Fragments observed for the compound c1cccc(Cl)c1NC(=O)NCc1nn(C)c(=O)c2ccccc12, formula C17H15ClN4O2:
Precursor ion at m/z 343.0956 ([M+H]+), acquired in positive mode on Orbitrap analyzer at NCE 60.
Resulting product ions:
-----
91.054[5]
103.054[9]
116.049[10]
118.065[13]
128.026[4]
128.049[4]
130.028[6]
132.044[4]
134.059[3]
143.060[2]
144.044[13]
145.052[25]
145.076[25]
146.060[100]
155.060[78]
162.055[2]
171.055[4]
173.071[84]
216.076[4]
-----
